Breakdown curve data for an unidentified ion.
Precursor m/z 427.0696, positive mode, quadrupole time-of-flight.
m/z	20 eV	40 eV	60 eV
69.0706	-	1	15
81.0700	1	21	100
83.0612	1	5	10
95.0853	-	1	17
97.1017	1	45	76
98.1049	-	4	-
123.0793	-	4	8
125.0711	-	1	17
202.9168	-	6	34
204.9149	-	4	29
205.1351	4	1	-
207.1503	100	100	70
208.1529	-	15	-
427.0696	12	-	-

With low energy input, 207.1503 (C12H19N2O+) is the prominent product ion; with high energy input, 81.0700 (C6H9+) is.
ADDUCT	[M+H]+
FRAGMENTS	207.1503 C12H19N2O+; 202.9168 C6H4BrOS+; 125.0711 C6H9N2O+; 97.1017 C7H13+; 95.0853 C7H11+; 81.0700 C6H9+; 69.0706 C5H9+
FORMULA	C18H23BrN2O3S
NAME	3-[2-(4-bromobenzenesulfonyl)propan-2-yl]-5-[(3-methylcyclopentyl)methyl]-1,2,4-oxadiazole
SMILES	CC1CCC(Cc2nc(C(C)(C)S(=O)(=O)c3ccc(Br)cc3)no2)C1
